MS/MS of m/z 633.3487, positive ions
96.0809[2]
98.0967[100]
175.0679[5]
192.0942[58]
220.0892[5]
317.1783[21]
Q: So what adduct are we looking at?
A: [2M+H]+
Q: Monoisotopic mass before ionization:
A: 316.1699
Q: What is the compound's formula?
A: C17H21FN4O
Q: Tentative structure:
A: C1(C(=O)Nc2cnn(-c3ccccc3F)c2C)NCCC1(C)C
Q: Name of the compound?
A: N-[1-(2-fluorophenyl)-5-methyl-1H-pyrazol-4-yl]-3,3-dimethylpyrrolidine-2-carboxamide
Q: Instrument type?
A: Bruker timsTOF Pro 2
Q: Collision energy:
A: 60 eV
Q: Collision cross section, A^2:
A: 251.1
